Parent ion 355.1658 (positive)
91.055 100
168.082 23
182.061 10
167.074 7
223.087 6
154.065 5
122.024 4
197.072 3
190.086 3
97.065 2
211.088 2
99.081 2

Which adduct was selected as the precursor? [M+H]+
Formula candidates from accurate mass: C20H22N2O4 (+1.6 ppm), C13H27N2O7P (+8.3 ppm), C17H23F5O2 (-9.3 ppm), C8H19F5N8O2 (+9.6 ppm); 66 CHNOPSFCl formulas within 10 ppm
Anyone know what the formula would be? C20H22N2O4
Ion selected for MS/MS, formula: C20H23N2O4+
Class-specific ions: 91.055 = benzyl/tropylium
Report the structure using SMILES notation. O=C(O)c1cc(C(=O)N(Cc2ccccc2)CC2CCOCC2)ccn1
Which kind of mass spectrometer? Bruker timsTOF Pro 2
CE: 40 eV
Collision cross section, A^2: 189.1
